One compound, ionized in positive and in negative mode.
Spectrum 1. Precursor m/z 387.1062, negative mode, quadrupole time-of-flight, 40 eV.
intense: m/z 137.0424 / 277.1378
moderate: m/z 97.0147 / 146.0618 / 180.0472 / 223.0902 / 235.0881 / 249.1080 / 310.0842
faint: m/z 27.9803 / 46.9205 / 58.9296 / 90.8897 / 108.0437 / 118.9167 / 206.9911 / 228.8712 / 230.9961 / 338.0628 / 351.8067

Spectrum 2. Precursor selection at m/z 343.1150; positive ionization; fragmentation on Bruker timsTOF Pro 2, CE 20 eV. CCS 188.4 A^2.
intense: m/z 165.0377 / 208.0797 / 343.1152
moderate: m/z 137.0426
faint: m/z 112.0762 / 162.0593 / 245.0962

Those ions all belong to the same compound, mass 342.1080 from 387.1062 as [M+HCOO]-; 342.1077 from 343.1150 as [M+H]+.
1. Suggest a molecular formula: C15H22N2O3S2
2. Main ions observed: from the [M+HCOO]- precursor, 277.1378 C15H21N2OS-, 249.1080 C13H17N2OS-, 223.0902 C11H15N2OS-, 137.0424 C8H9S-, 108.0437 C6H6NO-
3. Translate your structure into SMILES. N1(CCNC(=O)C2CC2c2ccc(C)s2)CCS(=O)(=O)CC1
4. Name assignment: N-[2-(1,1-dioxo-1lambda6-thiomorpholin-4-yl)ethyl]-2-(5-methylthiophen-2-yl)cyclopropane-1-carboxamide
